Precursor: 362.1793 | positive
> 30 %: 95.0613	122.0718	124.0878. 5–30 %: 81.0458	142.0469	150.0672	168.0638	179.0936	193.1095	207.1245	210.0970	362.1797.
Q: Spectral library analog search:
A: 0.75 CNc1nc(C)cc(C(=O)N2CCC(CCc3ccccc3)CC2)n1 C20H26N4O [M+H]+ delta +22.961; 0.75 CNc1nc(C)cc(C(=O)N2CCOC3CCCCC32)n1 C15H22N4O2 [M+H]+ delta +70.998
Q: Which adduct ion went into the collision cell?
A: [M+H]+
Q: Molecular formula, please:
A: C18H21F2N5O
Q: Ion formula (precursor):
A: C18H22F2N5O+
Q: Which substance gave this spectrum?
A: 4-[4-(3,4-difluorophenyl)-1,4-diazepane-1-carbonyl]-N,6-dimethylpyrimidin-2-amine
Q: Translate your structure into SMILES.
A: CNc1nc(C)cc(C(=O)N2CCCN(c3ccc(F)c(F)c3)CC2)n1
Q: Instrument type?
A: Bruker timsTOF Pro 2
Q: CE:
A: 40 eV
Q: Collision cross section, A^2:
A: 177.6
